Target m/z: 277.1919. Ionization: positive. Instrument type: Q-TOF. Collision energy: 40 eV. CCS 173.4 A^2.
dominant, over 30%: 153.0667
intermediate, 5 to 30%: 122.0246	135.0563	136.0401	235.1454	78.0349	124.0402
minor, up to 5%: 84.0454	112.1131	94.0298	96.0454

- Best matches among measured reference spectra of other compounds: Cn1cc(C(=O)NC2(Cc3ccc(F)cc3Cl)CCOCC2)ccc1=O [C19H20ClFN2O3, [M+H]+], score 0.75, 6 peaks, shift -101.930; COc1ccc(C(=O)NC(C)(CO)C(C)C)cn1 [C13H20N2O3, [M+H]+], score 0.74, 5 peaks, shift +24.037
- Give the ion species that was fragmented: [M+H]+
- Exact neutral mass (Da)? 276.1838
- Which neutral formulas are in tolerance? C14H29O3P (-2.9 ppm), C16H24N2O2 (+3.1 ppm), C11H25ClN6 (+6.2 ppm), C9H21FN8O (+8.6 ppm), C13H28N2O2S (-9.1 ppm); 8 CHNOPSFCl formulas within 10 ppm
- What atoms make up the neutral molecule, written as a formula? C16H24N2O2
- Assigned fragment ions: 235.1454 C13H19N2O2+, 153.0667 C7H9N2O2+, 136.0401 C7H6NO2+, 135.0563 C7H7N2O+, 122.0246 C6H4NO2+
- Top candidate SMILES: CC(C)Oc1ccc(C(=O)N(C)C(C)C2(C)CC2)cn1
- Exam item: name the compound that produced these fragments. N-methyl-N-[1-(1-methylcyclopropyl)ethyl]-6-(propan-2-yloxy)pyridine-3-carboxamide
